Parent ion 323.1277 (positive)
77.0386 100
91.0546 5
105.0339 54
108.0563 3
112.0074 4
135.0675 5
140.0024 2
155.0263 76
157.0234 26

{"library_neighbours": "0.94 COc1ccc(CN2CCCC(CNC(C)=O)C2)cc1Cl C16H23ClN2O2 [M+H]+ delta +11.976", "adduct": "[M+H]+", "formula": "C15H19ClN4O2", "smiles": "COC1CC(c2ncn[nH]2)N(Cc2ccc(OC)c(Cl)c2)C1", "instrument": "Bruker timsTOF Pro 2", "collision_energy": "60 eV", "ccs": "174.3"}
